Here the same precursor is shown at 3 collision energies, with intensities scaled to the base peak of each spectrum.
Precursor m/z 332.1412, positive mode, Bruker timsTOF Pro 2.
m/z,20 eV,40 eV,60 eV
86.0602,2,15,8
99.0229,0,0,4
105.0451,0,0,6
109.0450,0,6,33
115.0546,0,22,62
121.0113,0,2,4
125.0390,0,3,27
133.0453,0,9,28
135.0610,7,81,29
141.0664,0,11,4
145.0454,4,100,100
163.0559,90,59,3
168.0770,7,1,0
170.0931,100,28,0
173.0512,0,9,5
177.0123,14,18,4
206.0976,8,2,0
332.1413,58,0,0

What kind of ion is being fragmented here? [M+H]+
What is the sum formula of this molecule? C17H18FN3O3
In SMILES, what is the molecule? Cc1nnc(C2CN(C(=O)C3CC3c3ccc(F)cc3)CCO2)o1
